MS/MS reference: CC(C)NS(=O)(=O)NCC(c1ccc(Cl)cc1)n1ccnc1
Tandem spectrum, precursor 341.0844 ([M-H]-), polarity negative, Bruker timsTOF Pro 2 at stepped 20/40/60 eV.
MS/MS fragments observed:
faint:
121.008 [C2H5N2O2S-],217.146
moderate:
78.973 [HNO2S-],94.992 [H3N2O2S-],111.000 [C6H4Cl-],149.040,341.085 [C14H18ClN4O2S-]
intense:
137.039 [C3H9N2O2S-],191.038 [C10H8ClN2-]
